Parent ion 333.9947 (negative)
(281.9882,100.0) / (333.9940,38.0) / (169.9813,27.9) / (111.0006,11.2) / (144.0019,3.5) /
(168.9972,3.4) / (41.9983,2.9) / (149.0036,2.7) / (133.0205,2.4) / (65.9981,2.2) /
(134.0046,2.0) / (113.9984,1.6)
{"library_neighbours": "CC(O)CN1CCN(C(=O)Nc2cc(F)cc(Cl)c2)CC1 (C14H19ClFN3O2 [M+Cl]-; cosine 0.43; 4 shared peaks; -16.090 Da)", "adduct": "[M-H]-", "candidate_formulas": "C12H5N3O9 (-1.8 ppm), C15H8Cl2FN3O (-2.6 ppm), C10H11Cl2N5O2S (+2.8 ppm); 45 CHNOPSFCl formulas within 5 ppm", "formula": "C15H8Cl2FN3O", "rdbe": "12", "class": "Phenylhydrazines", "groups": "ketone; aniline nitrogen; nitrile; benzene ring; aryl fluoride; aryl chloride", "smiles": "N#CC(=NNc1ccc(F)c(Cl)c1)C(=O)c1ccc(Cl)cc1", "name": "SC99", "instrument": "Orbitrap ID-X, MSn scans merged into one pseudo-MS2", "collision_energy": "NCE 20/30/40/60 merged"}
